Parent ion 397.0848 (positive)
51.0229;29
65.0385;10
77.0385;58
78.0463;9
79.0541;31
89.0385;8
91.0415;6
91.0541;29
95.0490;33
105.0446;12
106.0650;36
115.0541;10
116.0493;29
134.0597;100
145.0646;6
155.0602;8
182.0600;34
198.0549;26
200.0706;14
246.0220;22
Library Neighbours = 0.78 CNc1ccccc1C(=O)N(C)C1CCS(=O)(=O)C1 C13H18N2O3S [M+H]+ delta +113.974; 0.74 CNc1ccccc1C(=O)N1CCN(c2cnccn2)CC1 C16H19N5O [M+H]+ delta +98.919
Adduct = [M+H]+
Formula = C20H16N2O5S
Precursor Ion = C20H17N2O5S+
Fragments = 182.0600 C12H8NO+, 134.0597 C8H8NO+, 116.0493 C8H6N+, 106.0650 C7H8N+, 95.0490 C6H7O+, 91.0541 C7H7+, 79.0541 C6H7+, 77.0385 C6H5+
Smiles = CN1C(=O)c2cccc3c(S(=O)(=O)N(C)c4ccccc4C(=O)O)ccc1c23
Instrument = Orbitrap ID-X, MSn scans merged into one pseudo-MS2
Collision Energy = NCE 15/20/40/60 merged
